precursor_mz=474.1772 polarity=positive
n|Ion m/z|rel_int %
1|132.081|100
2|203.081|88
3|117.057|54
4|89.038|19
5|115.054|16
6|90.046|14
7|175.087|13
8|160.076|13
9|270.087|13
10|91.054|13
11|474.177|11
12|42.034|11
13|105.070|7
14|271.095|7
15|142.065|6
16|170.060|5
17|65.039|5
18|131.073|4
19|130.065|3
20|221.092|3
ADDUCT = [M+H]+
CANDIDATE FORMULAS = C25H23N5O5 (0.0 ppm), C14H29Cl2F4N7O2 (+0.7 ppm), C19H24N9O4P (+2.2 ppm), C12H27F4N7O6S (+4.1 ppm), C15H21F6N9O2 (-4.9 ppm); 129 CHNOPSFCl formulas within 5 ppm
FORMULA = C25H23N5O5
PRECURSOR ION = C25H24N5O5+
DIAGNOSTIC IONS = 91.054 = benzyl/tropylium
SMILES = Cc1cc(-c2cc(C(=O)NCc3cccc(C4(C)NC(=O)NC4=O)c3)c3c(C)noc3n2)c(C)o1
INSTRUMENT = Orbitrap ID-X, MSn scans merged into one pseudo-MS2
COLLISION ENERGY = NCE 20/30/40/60 merged
